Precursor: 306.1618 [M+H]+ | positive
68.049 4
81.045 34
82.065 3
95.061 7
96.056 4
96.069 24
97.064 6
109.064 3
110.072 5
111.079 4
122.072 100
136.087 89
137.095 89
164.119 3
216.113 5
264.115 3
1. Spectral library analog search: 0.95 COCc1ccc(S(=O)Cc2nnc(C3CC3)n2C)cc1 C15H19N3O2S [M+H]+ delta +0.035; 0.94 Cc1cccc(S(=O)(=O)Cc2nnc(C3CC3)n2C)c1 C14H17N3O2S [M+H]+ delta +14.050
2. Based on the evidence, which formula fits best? C16H20FN3O2
3. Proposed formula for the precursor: C16H21FN3O2+
4. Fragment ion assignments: 264.115 C13H15FN3O2+, 216.113 C12H14N3O+, 137.095 C9H13O+, 136.087 C7H10N3+, 122.072 C6H8N3+, 96.056 C4H6N3+, 81.045 C4H5N2+
5. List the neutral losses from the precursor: C3H6 (propene) to 264.115
6. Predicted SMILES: CC(C)Oc1cc(F)ccc1OCc1nnc(C2CC2)n1C
7. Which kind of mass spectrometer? Bruker timsTOF Pro 2
8. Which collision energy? 40 eV
9. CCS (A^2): 172.2
